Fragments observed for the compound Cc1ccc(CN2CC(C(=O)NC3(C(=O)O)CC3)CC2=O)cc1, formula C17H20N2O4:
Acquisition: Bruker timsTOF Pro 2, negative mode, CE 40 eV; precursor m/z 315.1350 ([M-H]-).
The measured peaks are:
mz 81.0217, height 7, assignment C4H3NO-
mz 82.0286, height 16, assignment C4H4NO-
mz 100.0390, height 24, assignment C4H6NO2-
mz 109.0166, height 34, assignment C5H3NO2-
mz 110.0604, height 23, assignment C6H8NO-
mz 124.0775, height 5, assignment C7H10NO-
mz 138.0560, height 100, assignment C7H8NO2-
mz 186.0934, height 4, assignment C12H12NO-
mz 188.1104, height 3
mz 202.0862, height 3, assignment C12H12NO2-
mz 214.0869, height 30, assignment C13H12NO2-
CCS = 188.5
